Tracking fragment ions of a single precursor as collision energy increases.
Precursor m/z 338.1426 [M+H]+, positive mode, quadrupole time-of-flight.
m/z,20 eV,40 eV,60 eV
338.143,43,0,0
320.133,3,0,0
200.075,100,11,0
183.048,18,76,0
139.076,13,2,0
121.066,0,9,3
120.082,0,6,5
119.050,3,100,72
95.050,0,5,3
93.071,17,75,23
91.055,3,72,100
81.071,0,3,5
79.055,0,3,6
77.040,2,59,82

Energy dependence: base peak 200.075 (C9H14NO2S+) at low CE -> 91.055 (C7H7+) at high CE.
1. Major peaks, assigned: 200.075 C9H14NO2S+, 183.048 C9H11O2S+, 139.076 C8H11O2+, 119.050 C8H7O+, 93.071 C7H9+, 91.055 C7H7+, 77.040 C6H5+
2. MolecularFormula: C17H23NO4S
3. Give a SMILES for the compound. CS(=O)(=O)Cc1ccccc1CNC(=O)C1CC12CCOCC2
